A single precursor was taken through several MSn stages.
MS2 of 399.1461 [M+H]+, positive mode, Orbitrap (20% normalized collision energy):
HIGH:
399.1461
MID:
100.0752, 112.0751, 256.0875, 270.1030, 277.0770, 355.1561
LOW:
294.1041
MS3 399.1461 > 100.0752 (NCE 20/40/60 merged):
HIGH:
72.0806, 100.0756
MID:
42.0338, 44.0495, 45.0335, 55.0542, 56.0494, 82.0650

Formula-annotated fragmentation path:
C20H20FN4O4+ -(C15H10FN3O3)-> C5H10NO+
Chemical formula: C20H19FN4O4. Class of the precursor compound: Quinolines and derivatives / Quinoline carboxylic acids. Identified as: Finafloxacin. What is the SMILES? N#Cc1c(N2CC3NCCOC3C2)c(F)cc2c(=O)c(C(=O)O)cn(C3CC3)c12.
